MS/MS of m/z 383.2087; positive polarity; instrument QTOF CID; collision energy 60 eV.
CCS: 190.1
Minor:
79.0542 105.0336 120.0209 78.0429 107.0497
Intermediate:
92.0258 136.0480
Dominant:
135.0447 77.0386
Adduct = [M+H]+
Formula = C21H26N4O3
Smiles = c1(OC)ccccc1C(=O)N1CCCC(N(Cc2cncnc2)C(C)=O)CC1
Name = N-[1-(2-methoxybenzoyl)azepan-4-yl]-N-[(pyrimidin-5-yl)methyl]acetamide
